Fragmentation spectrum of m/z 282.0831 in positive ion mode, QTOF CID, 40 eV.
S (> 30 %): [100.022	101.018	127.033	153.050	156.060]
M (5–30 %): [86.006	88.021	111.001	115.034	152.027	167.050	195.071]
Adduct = [M+H]+
Formula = C11H15N5S2
Groups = aniline nitrogen; piperazine; thiazole
Smiles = n1sc(N2CCN(c3nccs3)CC2)nc1CC
